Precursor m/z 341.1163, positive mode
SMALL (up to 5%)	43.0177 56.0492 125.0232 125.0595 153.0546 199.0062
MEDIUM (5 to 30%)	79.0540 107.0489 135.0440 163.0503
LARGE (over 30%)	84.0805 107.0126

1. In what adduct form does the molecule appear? [M+H]+
2. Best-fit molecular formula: C15H20N2O5S
3. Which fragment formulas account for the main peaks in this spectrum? 107.0489 C7H7O+; 107.0126 C6H3O2+; 84.0805 C5H10N+
4. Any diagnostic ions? 84.0805 = tetrahydropyridinium (piperidine type)
5. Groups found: amide; sulfonamide; benzene ring; piperidine
6. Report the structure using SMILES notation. CNC(=O)C1CCCCN1S(=O)(=O)c1cccc2c1OCCO2
7. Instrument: Orbitrap ID-X
8. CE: 60% (normalized)
